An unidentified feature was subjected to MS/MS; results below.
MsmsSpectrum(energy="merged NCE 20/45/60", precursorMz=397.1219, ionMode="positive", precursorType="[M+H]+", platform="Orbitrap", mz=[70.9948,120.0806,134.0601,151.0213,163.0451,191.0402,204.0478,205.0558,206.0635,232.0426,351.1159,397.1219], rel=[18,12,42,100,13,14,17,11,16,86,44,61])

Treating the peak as [M+H]+ leaves a neutral of 397.1219 - 1.0073 = 396.1146 Da.
With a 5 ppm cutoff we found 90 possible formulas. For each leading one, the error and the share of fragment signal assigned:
C21H20N2O4S +0.6 ppm, 100%
C13H16N8O7 +1.1 ppm, 95%
C11H18F2N8O4S +1.6 ppm, 100%
Result: C21H20N2O4S (+0.6 ppm, RDBE 13). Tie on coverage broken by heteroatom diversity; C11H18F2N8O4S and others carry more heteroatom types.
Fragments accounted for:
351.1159 C20H19N2O2S+, loss of formic acid (or H2O + CO) (CH2O2)
232.0426 C12H10NO2S+, loss of C9H11NO2
206.0635 C11H12NOS+, loss of C10H9NO3
204.0478 C11H10NOS+, loss of C10H11NO3
191.0402 C10H9NOS+, loss of C11H12NO3
163.0451 C9H9NS+, loss of C12H12NO4
134.0601 C8H8NO+, loss of C13H13NO3S
Name: EiM08-12838; Formula: C21H20N2O4S; SMILES: COc1cccc(-c2nc(C)c(C(=O)NC(Cc3ccccc3)C(=O)O)s2)c1
Similar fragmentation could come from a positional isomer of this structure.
